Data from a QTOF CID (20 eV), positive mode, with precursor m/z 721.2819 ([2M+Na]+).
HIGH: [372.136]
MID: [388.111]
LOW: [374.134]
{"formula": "C17H23N3O3S", "precursor_ion": "C34H46N6NaO6S2+"}
